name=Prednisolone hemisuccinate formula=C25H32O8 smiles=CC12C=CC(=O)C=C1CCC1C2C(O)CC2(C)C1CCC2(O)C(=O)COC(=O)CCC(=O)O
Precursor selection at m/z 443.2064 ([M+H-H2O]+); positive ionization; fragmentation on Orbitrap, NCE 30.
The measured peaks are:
strong (>30%): 101.0229 121.0644 147.0800 173.0955
medium (5-30%): 135.0801 171.0800 223.1114 237.1266 239.1429 265.1581 279.1739 289.1584 307.1680
